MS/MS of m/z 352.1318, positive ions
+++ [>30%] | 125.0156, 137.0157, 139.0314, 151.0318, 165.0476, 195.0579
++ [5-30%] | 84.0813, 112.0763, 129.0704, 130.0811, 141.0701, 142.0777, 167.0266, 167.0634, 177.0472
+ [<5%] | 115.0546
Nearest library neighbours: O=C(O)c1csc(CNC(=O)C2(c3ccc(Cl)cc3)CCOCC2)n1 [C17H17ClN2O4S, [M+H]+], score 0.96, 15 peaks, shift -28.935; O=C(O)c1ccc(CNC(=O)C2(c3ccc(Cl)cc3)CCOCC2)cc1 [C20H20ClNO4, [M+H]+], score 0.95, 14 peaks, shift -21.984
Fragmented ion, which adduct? [M+H]+
Monoisotopic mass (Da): 351.1237
So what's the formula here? C18H22ClNO4
Assign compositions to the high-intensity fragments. 195.0579 C11H12ClO+, 165.0476 C10H10Cl+, 125.0156 C7H6Cl+
Do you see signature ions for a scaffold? 125.0156 = chlorobenzyl
DBE: 8
Structure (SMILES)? O=C(O)C1CCCN(C(=O)C2(c3ccc(Cl)cc3)CCOCC2)C1
Instrument: Bruker timsTOF Pro 2
Which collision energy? 40 eV
CCS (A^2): 175.9
